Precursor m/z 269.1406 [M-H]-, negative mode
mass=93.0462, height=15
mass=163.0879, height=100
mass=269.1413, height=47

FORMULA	C15H18N4O
RDBE	9
SMILES	CN(C)c1cccc(C(=O)N2CCc3nc[nH]c3C2)c1
INSTRUMENT	Bruker timsTOF Pro 2
COLLISION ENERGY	20 eV
CCS	165.1
